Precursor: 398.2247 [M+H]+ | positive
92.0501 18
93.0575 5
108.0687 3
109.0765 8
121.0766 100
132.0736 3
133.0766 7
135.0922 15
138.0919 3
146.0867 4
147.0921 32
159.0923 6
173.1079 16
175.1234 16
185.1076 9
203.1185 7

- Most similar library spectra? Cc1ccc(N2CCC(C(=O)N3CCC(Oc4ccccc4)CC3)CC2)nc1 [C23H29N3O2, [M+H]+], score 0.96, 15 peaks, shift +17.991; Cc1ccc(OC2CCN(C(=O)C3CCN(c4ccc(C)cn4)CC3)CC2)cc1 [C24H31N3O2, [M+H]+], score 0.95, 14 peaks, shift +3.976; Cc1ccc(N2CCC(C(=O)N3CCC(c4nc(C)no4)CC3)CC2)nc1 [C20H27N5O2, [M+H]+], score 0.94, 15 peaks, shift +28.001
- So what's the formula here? C23H28FN3O2
- Resolved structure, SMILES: Cc1ccc(N2CCC(C(=O)N3CCC(Oc4ccc(F)cc4)CC3)CC2)nc1
- Instrument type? Bruker timsTOF Pro 2
- Which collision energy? 60 eV
- Collision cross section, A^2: 203.0
